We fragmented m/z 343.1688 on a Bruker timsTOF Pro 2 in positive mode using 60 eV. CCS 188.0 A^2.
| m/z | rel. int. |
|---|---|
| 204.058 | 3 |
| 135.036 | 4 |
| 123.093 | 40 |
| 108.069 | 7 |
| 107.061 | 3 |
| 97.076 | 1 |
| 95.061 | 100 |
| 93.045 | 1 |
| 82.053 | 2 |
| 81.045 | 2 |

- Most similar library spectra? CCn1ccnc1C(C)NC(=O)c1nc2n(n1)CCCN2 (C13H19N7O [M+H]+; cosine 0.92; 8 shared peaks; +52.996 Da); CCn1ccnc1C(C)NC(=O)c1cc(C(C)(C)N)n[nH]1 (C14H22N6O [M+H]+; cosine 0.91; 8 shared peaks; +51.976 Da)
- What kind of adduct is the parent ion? [M+H]+
- Candidate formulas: C24H22O2 (-1.3 ppm), C17H19FN6O (+3.2 ppm), C16H27ClN4S (-8.7 ppm), C19H28ClFS (+9.0 ppm); 53 CHNOPSFCl formulas within 10 ppm
- What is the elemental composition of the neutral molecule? C17H19FN6O
- Which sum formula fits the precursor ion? C17H20FN6O+
- Unsaturation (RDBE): 11
- Which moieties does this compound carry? amide, benzene ring, imidazole, aryl fluoride
- Canonical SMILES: Fc1ccc(-n2nc(C(=O)NC(C)c3nccn3CC)nc2C)cc1
